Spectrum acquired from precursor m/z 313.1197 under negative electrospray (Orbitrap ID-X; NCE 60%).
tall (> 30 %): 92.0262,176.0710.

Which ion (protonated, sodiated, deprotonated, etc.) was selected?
[M-H]-
Formula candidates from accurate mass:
C17H18N2O4 (+1.0 ppm), C10H24ClN4O3P (-1.5 ppm), C12H19ClN6O2 (+3.7 ppm); 22 CHNOPSFCl formulas within 5 ppm
Write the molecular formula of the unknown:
C17H18N2O4
Determine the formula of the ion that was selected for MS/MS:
C17H17N2O4-
Please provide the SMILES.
CC(C)(NC(=O)c1cccc(OCc2cccnc2)c1)C(=O)O
